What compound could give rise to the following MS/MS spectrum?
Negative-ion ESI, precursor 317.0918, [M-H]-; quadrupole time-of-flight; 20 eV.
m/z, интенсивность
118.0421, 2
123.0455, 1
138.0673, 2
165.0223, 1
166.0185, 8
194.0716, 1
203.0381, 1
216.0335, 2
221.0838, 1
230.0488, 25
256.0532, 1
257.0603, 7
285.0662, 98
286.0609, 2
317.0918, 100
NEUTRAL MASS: 318.0996
PRECURSOR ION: C14H14ClN6O-
FORMULA: C14H15ClN6O
RDBE: 10
SMILES: COC1CN(c2nc(C)c(C#N)cc2Cl)CC1c1c[nH]nn1
